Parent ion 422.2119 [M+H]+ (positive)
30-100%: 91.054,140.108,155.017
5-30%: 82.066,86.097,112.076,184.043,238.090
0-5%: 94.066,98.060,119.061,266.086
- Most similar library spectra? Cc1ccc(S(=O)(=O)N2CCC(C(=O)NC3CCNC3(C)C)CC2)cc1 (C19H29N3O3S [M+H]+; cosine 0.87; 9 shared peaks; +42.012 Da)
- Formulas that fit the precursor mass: C19H25F2N7O2 (+2.0 ppm), C21H31N3O4S (+2.6 ppm), C19H34ClFN3O2P (-3.6 ppm), C22H32FN3S2 (+5.8 ppm); 104 CHNOPSFCl formulas within 10 ppm
- Provide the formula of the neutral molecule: C21H31N3O4S
- What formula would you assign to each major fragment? 184.043 C8H10NO2S+, 155.017 C7H7O2S+, 140.108 C8H14NO+, 91.054 C7H7+, 86.097 C5H12N+
- Lost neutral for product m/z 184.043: C13H22N2O2
- Inferred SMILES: Cc1ccc(S(=O)(=O)N2CCC(C(=O)NCCC(=O)N3CCCCC3)CC2)cc1
- Instrument: Bruker timsTOF Pro 2
- Collision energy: 60 eV
- Collision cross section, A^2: 196.0
